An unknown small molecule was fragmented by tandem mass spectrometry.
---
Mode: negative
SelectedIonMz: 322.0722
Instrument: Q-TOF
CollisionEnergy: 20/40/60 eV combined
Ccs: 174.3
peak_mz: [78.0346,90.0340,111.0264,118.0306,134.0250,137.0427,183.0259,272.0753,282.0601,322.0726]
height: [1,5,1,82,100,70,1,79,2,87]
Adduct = [M-H]-
Neutral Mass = 323.0792
Precursor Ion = C16H14F2NO2S-
Fragments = 272.0753 C15H14NO2S-, 137.0427 C8H9S-, 134.0250 C7H4NO2-, 90.0340 C6H4N-
Formula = C16H15F2NO2S
Rdbe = 9
Groups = amide; benzene ring; thiophene
Smiles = O=C(Nc1ccccc1OC(F)F)c1cc2c(s1)CCCC2
Name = N-[2-(difluoromethoxy)phenyl]-4,5,6,7-tetrahydro-1-benzothiophene-2-carboxamide
